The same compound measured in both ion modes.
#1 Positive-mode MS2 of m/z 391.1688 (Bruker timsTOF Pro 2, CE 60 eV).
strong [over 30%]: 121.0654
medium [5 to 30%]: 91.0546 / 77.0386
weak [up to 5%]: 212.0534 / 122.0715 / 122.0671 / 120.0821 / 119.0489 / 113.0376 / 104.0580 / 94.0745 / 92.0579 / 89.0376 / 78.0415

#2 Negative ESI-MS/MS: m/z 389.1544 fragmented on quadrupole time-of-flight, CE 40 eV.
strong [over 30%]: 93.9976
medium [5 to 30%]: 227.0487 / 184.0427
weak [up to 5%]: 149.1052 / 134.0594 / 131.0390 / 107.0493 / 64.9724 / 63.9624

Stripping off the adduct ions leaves 390.1615 from 391.1688 as [M+H]+; 390.1617 from 389.1544 as [M-H]-.
FORMULA: C20H26N2O4S
FRAGMENTS: from the [M-H]- precursor, 227.0487 C9H11N2O3S-; 184.0427 C8H10NO2S-; 93.9976 CH4NO2S-
NAME: 2-methyl-N-[(2-methyl-4-propoxyphenyl)methyl]-5-(methylsulfamoyl)benzamide
SMILES: CNS(=O)(=O)c1ccc(C)c(C(=O)NCc2ccc(OCCC)cc2C)c1
